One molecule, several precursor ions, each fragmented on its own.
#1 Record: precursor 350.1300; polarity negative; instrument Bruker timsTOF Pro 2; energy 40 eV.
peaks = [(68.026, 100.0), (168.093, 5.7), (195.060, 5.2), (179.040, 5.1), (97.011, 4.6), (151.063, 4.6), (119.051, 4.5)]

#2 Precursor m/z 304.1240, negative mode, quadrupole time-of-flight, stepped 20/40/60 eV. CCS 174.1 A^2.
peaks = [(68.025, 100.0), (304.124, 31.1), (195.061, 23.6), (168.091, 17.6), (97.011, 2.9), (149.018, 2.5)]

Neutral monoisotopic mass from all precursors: 305.1318 from 350.1300 as [M+HCOO]-, 305.1313 from 304.1240 as [M-H]-.
FORMULA	C14H19N5OS
FRAGMENTS	from the [M-H]- precursor, 195.061 C9H11N2OS-; 168.091 C6H10N5O-; 68.025 C2H2N3-
SMILES	CC(Cn1cncn1)NC(=O)NC1CCCc2sccc21
NAME	1-(4,5,6,7-tetrahydro-1-benzothiophen-4-yl)-3-[1-(1H-1,2,4-triazol-1-yl)propan-2-yl]urea
